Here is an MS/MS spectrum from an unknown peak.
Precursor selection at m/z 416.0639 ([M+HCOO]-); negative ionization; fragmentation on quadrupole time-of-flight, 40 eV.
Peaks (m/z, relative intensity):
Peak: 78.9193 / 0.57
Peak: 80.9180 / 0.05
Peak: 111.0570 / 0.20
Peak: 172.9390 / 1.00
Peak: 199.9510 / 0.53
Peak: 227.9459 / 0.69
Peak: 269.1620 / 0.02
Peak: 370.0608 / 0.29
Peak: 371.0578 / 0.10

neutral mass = 371.0645
precursor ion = C16H20BrFN3O4-
fragments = 370.0608 C15H18BrFN3O2-, 199.9510 C7H4BrFN-, 172.9390 C6H3BrF-, 111.0570 C5H7N2O-, 78.9193 Br-
neutral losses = CH2O2 (formic acid from the adduct) to 370.0608
diagnostic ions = 78.9193 = bromide
formula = C15H19BrFN3O2
rdbe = 7
groups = amide; urea; benzene ring; pyrrolidine; aryl fluoride; aryl bromide
smiles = CCC(=O)N1CCC(NC(=O)NCc2ccc(Br)c(F)c2)C1
